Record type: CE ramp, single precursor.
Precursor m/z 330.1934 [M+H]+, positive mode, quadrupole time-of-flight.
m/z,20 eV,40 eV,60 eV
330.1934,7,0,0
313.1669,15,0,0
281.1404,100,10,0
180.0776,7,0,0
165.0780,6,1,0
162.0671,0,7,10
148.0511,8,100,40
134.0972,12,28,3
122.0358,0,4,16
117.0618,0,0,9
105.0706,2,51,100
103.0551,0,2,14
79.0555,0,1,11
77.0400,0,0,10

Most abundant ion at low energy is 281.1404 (C16H17N4O+); at high energy it is 105.0706 (C8H9+).
- Fragment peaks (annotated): 313.1669 C17H21N4O2+, 281.1404 C16H17N4O+, 162.0671 C8H8N3O+, 148.0511 C7H6N3O+, 134.0972 C9H12N+, 122.0358 C5H4N3O+, 105.0706 C8H9+, 103.0551 C8H7+
- Molecular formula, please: C17H23N5O2
- Report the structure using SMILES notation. COC(CNCC1CNc2c(C(N)=O)cnn2C1)c1ccccc1
